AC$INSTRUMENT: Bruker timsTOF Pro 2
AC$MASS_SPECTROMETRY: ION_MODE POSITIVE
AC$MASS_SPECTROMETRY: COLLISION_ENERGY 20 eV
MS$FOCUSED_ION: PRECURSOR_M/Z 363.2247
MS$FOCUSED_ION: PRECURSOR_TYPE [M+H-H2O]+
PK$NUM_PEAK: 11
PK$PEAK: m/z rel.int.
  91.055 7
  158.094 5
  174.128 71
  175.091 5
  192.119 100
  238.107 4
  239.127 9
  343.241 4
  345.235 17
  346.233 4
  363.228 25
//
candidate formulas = C21H30F2N2O2 (+1.2 ppm), C24H32N2S (-1.7 ppm), C26H33Cl (+2.4 ppm); 40 CHNOPSFCl formulas within 10 ppm
formula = C21H30F2N2O2
fragments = 192.119 C12H15FN+; 175.091 C12H12F+; 174.128 C12H16N+
groups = alcohol, urea, benzene ring, piperidine, aryl fluoride
smiles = CCC1(O)CCC(NC(=O)N2CCC(C(F)c3ccccc3F)CC2)CC1
